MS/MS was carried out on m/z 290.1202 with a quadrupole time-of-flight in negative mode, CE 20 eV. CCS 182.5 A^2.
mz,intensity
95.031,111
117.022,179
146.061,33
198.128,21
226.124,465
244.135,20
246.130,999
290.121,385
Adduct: [M-H]-
Deduce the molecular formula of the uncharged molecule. C16H18FNO3
Proposed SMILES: O=C(O)c1ccc(C(=O)NCCCC2C=CCC2)c(F)c1
Q: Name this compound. 4-{[3-(cyclopent-2-en-1-yl)propyl]carbamoyl}-3-fluorobenzoic acid
